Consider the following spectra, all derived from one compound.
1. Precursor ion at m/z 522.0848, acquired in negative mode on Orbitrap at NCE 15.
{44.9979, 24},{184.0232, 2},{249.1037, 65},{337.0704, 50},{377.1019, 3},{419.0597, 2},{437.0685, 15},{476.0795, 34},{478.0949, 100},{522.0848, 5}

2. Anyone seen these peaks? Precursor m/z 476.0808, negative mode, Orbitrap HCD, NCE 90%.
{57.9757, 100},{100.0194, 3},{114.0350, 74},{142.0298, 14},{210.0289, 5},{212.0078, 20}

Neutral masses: 477.0866 from 522.0848 as [M+HCOO]-; 477.0881 from 476.0808 as [M-H]-.
Chemical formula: C21H15F4N5O2S
For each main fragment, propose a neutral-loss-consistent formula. from the [M-H]- precursor, 212.0078 C8HF3N3O-; 210.0289 C9H3F3N3-; 114.0350 C8H4N-; 57.9757 CNS-
Give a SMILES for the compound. n1cc(N2C(=O)C3(CCC3)N(c3ccc(C(=O)NC)c(F)c3)C2=S)cc(C(F)(F)F)c1C#N
What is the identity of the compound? apalutamide
